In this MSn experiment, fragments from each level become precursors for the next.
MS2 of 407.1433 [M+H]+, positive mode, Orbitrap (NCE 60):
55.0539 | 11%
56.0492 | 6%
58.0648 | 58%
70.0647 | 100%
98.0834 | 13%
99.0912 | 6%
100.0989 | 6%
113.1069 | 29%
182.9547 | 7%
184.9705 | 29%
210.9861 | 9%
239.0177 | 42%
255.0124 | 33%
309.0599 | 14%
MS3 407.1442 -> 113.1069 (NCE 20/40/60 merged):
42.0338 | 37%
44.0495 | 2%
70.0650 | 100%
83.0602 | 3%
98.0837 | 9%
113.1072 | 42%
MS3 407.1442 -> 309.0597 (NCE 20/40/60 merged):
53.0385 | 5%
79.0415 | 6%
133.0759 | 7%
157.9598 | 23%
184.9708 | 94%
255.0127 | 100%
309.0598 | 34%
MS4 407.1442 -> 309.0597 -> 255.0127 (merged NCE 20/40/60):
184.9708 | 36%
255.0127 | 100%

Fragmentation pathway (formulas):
C19H28BrN4O+ -(C13H15BrN2O)-> C6H13N2+
C19H28BrN4O+ -(C5H10N2)-> C14H18BrN2O+ -(C4H6)-> C10H12BrN2O+
Q: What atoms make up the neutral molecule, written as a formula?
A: C19H27BrN4O
Q: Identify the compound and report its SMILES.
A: CN1CCN(CC#CCOC2CCN(c3ccncc3Br)CC2)CC1
